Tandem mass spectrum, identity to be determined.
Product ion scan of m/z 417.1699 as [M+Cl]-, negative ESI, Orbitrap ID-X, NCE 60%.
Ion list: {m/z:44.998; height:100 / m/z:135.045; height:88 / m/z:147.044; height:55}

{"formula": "C21H26N4O3", "smiles": "COc1cccc(C(=O)NCC(=O)NCC2CCN(c3ccncc3)CC2)c1"}
